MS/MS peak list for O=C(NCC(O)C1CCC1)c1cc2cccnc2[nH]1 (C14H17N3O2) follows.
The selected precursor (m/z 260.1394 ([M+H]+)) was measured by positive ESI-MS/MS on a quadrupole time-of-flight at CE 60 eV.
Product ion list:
<peaks>
    [90.0349, 55.2%]
    [117.0456, 100.0%] C7H5N2+
    [145.0403, 25.0%] C8H5N2O+
</peaks>
